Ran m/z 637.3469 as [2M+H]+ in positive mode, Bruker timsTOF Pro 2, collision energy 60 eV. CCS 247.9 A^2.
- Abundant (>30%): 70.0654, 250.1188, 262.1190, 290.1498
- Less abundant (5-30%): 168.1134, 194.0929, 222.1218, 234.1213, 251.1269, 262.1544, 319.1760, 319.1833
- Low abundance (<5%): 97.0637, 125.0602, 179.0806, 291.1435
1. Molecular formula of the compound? C16H22N4O3
2. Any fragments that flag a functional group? 70.0654 = pyrrolinium (proline/pyrrolidine immonium)
3. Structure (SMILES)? C1(=O)CC(C(=O)N2CCC(c3nc(C)no3)CC2)CN1C1CC1
